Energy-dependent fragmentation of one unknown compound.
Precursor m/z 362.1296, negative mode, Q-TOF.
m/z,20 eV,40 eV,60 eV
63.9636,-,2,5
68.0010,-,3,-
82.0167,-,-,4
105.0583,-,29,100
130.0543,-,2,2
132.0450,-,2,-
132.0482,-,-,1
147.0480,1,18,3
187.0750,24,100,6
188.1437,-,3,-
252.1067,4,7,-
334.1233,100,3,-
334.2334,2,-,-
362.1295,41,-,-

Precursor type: [M-H]-. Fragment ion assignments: 147.0480 C6H11O2S-, 105.0583 C7H7N-. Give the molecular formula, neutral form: C16H21N5O3S. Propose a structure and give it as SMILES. O=C(Cn1cnnn1)Nc1cccc(CS(=O)(=O)C2CCCCC2)c1.
